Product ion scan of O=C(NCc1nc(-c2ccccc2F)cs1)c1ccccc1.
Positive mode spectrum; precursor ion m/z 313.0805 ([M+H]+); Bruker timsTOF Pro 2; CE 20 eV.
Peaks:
tall: 105.0336 [C7H5O+]; 313.0808 [C17H14FN2OS+]; 192.0282 [C10H7FNS+] | medium: 77.0387 [C6H5+] | short: 194.0249
Ion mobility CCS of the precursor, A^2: 170.2
